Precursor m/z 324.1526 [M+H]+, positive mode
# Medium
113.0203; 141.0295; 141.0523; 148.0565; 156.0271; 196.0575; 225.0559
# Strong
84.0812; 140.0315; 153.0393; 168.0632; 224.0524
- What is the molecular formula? C16H19F2N3O2
- Canonical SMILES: NC1CCCN(C(=O)C2CCN(c3cc(F)cc(F)c3)C2=O)C1
- MS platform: Bruker timsTOF Pro 2
- Energy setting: 60 eV
- CCS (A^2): 177.6
